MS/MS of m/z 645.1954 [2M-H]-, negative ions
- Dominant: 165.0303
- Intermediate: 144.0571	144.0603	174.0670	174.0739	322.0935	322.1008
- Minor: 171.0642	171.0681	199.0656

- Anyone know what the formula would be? C16H13N5O3
- Assigned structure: O=C(NCc1nc(-c2ccccc2)n[nH]1)c1cccc([N+](=O)[O-])c1
- Instrument: Bruker timsTOF Pro 2
- Which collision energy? 60 eV
- Collision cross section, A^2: 250.4
